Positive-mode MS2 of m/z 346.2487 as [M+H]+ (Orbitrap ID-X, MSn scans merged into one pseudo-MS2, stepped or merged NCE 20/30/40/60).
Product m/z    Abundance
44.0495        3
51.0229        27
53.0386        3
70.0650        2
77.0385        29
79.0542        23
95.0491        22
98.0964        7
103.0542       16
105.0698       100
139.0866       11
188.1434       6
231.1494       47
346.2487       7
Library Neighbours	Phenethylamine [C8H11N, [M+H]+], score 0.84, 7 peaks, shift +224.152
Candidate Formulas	C20H31N3O2 (-0.6 ppm), C15H32ClN7 (+1.9 ppm), C15H31F4N3O (+3.2 ppm), C13H28FN9O (+3.9 ppm), C17H32FN3O3 (-3.9 ppm); 7 CHNOPSFCl formulas within 5 ppm
Formula	C20H31N3O2
Precursor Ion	C20H32N3O2+
Fragments	231.1494 C14H19N2O+, 105.0698 C8H9+, 79.0542 C6H7+, 77.0385 C6H5+, 51.0229 C4H3+
Diagnostic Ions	77.0385 = phenyl
Groups	alcohol, tertiary amine, urea, benzene ring, piperidine
Smiles	CC1(O)CCCN(C(=O)NC2CCN(CCc3ccccc3)CC2)C1
